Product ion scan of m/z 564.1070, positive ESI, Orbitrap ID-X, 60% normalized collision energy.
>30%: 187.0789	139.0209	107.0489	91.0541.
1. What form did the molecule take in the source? [M+H]+
2. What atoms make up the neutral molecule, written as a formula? C25H20F7NO4S
3. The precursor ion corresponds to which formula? C25H21F7NO4S+
4. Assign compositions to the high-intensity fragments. 139.0209 C7H7OS+, 91.0541 C7H7+
5. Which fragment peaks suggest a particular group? 91.0541 = benzyl/tropylium
6. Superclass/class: Benzenoids > Benzene and substituted derivatives > Biphenyls and derivatives
7. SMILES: CCS(=O)(=O)c1ccc(CC(=O)Nc2ccc(-c3ccc(C(O)(C(F)(F)F)C(F)(F)F)cc3F)cc2)cc1
